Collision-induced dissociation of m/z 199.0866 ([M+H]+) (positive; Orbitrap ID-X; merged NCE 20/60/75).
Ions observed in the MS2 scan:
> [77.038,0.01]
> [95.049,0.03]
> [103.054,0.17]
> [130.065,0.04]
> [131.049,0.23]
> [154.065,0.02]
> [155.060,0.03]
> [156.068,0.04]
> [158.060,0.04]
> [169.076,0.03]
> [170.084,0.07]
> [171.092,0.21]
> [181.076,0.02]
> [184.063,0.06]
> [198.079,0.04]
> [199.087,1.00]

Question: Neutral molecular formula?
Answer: C12H10N2O
Question: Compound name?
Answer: Harmol
Question: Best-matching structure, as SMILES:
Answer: Cc1[nH]ccc2c1[nH]c1cc(=O)ccc12
Question: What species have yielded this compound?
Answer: Peganum harmala, Passiflora incarnata and others
